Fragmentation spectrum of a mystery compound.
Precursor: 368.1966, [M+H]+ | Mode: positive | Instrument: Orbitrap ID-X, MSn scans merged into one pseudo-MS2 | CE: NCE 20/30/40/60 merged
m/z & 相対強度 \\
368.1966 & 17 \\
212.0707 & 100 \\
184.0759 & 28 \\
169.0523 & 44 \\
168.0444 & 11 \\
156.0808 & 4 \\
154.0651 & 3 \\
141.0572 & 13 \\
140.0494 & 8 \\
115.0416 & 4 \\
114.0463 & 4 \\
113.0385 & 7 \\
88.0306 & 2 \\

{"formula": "C21H25N3O3", "smiles": "CN(C(C)=O)C1CCN(C(=O)c2ccc(OC)c(-c3ccccn3)c2)CC1", "name": "N-{1-[4-methoxy-3-(pyridin-2-yl)benzoyl]piperidin-4-yl}-N-methylacetamide"}
